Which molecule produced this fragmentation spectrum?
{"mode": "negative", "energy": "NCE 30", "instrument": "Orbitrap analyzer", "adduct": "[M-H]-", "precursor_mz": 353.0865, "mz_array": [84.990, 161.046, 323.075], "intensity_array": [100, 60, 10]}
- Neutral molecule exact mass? 354.0940
- Give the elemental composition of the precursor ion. C15H12F3N4O3-
- Annotation, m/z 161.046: C7H5N4O-
- Predicted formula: C15H13F3N4O3
- Structural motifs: alcohol; benzene ring; pyrimidine; trifluoromethyl
- Structure, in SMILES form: Cc1noc2ncnc(NC(CO)c3ccccc3OC(F)(F)F)c12
- Identify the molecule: 2-({3-methyl-[1,2]oxazolo[5,4-d]pyrimidin-4-yl}amino)-2-[2-(trifluoromethoxy)phenyl]ethan-1-ol
